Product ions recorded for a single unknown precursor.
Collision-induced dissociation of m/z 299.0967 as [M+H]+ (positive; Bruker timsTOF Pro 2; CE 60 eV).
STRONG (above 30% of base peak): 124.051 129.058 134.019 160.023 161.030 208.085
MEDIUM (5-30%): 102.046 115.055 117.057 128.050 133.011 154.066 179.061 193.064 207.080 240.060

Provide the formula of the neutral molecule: C15H14N4OS. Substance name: 1-methyl-6-{2-[4-(methylsulfanyl)phenyl]ethenyl}-1H,4H,5H-pyrazolo[3,4-d]pyrimidin-4-one. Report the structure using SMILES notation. c1cc(C=Cc2nc3c(cnn3C)c(=O)[nH]2)ccc1SC.
